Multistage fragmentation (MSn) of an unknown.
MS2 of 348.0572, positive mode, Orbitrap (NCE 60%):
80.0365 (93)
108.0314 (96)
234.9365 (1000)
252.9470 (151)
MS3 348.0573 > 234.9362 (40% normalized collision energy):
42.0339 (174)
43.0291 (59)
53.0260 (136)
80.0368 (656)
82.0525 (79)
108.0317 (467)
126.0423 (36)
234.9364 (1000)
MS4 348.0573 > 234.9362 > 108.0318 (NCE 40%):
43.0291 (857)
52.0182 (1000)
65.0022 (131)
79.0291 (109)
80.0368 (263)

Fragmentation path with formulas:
C12H19IN3O+ -(C7H15N)-> C5H4IN2O+ -(I)-> C5H4N2O+
adduct	[M+H]+
formula	C12H18IN3O
smiles	CC1CC(C)CN(C(=O)c2nn(C)cc2I)C1
